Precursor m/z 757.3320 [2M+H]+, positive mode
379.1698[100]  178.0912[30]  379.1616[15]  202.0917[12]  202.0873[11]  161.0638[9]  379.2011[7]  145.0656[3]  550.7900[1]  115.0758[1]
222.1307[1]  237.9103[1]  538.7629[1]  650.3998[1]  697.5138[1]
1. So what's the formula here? C19H26N2O4S
2. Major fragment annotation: 202.0873 C12H12NO2+, 178.0912 C7H16NO2S+, 161.0638 C7H13O2S+, 145.0656 C10H9O+
3. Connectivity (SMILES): CS(=O)(=O)C1CCC(NC(=O)N2CC=C(c3ccc(O)cc3)CC2)CC1
4. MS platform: Bruker timsTOF Pro 2
5. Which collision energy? 20/40/60 eV combined
